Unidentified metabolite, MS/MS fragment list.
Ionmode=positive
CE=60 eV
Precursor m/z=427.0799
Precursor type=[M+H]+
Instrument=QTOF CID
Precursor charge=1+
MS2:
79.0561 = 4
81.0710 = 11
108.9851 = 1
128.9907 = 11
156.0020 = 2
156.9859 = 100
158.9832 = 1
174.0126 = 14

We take [M+H]+, so the intact neutral weighs 427.0799 - 1.0073 = 426.0726 Da.
Of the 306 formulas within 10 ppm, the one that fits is C20H18Cl2F2N2O2 (+3.0 ppm, RDBE 11).
What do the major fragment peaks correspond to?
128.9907 C6H3ClF+, loss of C14H16ClFN2O2
81.0710 C6H9+, loss of C14H10Cl2F2N2O2
Fragment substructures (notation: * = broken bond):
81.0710 *C1CCC(*)CC1
Structure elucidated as O=C(NC1CCC(NC(=O)c2ccc(F)cc2Cl)CC1)c1ccc(F)cc1Cl; its formula is C20H18Cl2F2N2O2.
